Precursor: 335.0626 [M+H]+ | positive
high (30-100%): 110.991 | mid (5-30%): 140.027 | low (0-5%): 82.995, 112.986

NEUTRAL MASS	334.0543
CANDIDATE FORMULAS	C13H16ClFN2O3S (-0.3 ppm), C10H19FO7S2 (-0.9 ppm), C10H11FN4O8 (-2.3 ppm), C16H15ClN2O2S (+3.1 ppm), C9H18O11S (-5.0 ppm); 109 CHNOPSFCl formulas within 10 ppm
FORMULA	C16H15ClN2O2S
FRAGMENTS	140.027 C7H7ClN+, 110.991 C5H3OS+
SMILES	CN(C(=O)c1cccs1)C1CCN(c2ccccc2Cl)C1=O
INSTRUMENT	Bruker timsTOF Pro 2
COLLISION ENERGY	40 eV
CCS	171.6
